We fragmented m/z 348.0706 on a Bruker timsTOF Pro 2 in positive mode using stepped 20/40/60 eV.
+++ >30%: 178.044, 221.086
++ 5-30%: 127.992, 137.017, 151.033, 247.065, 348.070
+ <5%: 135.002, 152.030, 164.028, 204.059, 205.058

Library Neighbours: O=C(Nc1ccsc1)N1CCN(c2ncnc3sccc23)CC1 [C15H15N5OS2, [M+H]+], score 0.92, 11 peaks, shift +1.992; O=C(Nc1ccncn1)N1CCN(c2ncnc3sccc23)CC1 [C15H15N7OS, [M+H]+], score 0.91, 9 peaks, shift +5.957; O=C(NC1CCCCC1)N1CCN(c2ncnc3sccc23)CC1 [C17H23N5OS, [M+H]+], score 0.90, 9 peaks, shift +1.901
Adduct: [M+H]+
Neutral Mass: 347.0623
Candidate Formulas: C13H13N7OS2 (+2.9 ppm), C11H14ClF4N3O3 (-7.7 ppm), C14H10FN5O5 (-9.4 ppm); 100 CHNOPSFCl formulas within 10 ppm
Formula: C13H13N7OS2
Smiles: O=C(Nc1cnsn1)N1CCN(c2ncnc3sccc23)CC1
